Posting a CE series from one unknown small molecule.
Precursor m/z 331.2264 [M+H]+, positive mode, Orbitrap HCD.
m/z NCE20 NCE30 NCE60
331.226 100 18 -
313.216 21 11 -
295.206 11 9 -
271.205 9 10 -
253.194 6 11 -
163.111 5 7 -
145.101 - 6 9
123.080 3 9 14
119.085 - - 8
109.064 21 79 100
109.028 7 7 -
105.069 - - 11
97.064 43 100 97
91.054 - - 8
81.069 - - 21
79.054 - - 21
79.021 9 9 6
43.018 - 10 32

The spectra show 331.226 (C21H31O3+) as the strongest signal at low energy, with 109.064 (C7H9O+) taking its place at high energy.
Formula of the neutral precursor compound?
C21H30O3
Compound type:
Lipids and lipid-like molecules > Steroids and steroid derivatives > Pregnane steroids
To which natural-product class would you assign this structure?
Terpenoids / Steroids / Pregnane steroids
Propose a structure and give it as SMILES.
CC(=O)C1(O)CCC2C3CCC4=CC(=O)CCC4(C)C3CCC21C
Substance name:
hydroxyprogesterone
